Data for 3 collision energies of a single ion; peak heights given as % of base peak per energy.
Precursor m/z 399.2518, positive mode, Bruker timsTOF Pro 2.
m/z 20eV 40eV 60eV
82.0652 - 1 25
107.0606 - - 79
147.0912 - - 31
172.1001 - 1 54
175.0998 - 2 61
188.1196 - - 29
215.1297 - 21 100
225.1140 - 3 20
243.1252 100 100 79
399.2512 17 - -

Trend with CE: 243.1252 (C13H15N4O+) dominant early, 215.1297 (C12H15N4+) dominant late.
Question: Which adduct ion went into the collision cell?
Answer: [M+H]+
Question: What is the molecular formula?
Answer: C21H30N6O2
Question: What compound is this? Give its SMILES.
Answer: CC(C)c1nn(-c2nc(C)cc(C)n2)cc1C(=O)N(C)CC1CCN(C(C)=O)C1
